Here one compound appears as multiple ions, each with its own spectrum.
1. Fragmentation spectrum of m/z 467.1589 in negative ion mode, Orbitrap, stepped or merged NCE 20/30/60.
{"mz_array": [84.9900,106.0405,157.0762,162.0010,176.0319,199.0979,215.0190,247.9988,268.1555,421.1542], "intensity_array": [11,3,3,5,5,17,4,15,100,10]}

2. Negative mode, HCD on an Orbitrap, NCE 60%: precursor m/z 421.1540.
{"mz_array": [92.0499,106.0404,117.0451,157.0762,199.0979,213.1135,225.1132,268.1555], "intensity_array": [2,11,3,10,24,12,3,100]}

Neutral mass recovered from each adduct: 422.1607 from 467.1589 as [M+HCOO]-; 422.1613 from 421.1540 as [M-H]-.
1. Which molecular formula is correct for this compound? C22H23ClN6O
2. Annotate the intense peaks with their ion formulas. from the [M+HCOO]- precursor, 421.1542 C22H22ClN6O-, 199.0979 C11H11N4-
3. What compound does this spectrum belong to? N-(4-CHLOROPHENYL)-4-[4-METHYL-6-(PHENYLAMINO)PYRIMIDIN-2-YL]PIPERAZINE-1-CARBOXAMIDE
4. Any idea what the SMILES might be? Cc1cc(Nc2ccccc2)nc(N2CCN(C(=O)Nc3ccc(Cl)cc3)CC2)n1
